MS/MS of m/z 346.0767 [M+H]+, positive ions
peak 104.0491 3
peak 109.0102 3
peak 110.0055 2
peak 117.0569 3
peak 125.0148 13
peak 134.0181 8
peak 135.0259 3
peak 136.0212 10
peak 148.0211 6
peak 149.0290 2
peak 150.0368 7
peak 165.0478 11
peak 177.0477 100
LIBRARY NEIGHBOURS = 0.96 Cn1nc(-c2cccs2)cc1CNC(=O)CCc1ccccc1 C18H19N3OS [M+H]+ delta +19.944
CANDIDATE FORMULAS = C11H17F2NO7S (+0.1 ppm), C17H16ClN3OS (-2.4 ppm), C9H15Cl2F2N7O (+3.2 ppm), C14H16FNO6S (+3.4 ppm); 46 CHNOPSFCl formulas within 5 ppm
FORMULA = C17H16ClN3OS
FRAGMENTS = 177.0477 C9H9N2S+; 165.0478 C8H9N2S+; 125.0148 C7H6Cl+
SMILES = Cn1nc(-c2cccs2)cc1CNC(=O)Cc1ccccc1Cl
INSTRUMENT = Orbitrap ID-X
COLLISION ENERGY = NCE 60%
